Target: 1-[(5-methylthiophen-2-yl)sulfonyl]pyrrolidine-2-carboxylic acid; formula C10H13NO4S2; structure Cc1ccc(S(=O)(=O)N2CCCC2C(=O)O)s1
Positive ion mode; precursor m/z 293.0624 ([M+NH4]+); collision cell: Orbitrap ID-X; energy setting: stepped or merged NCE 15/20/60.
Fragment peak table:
BIG PEAKS, 30-100%: 113.0054, 230.0302 [C9H12NO2S2+], 276.0359 [C10H14NO4S2+]. MID-SIZE PEAKS, 5-30%: 53.0383 [C4H5+], 70.0648 [C4H8N+], 85.0103 [C4H5S+], 97.0104 [C5H5S+], 160.9726 [C5H5O2S2+]. SMALL PEAKS, 0-5%: 44.9791, 99.0259 [C5H7S+], 150.0216 [C4H8NO3S+], 214.9813.
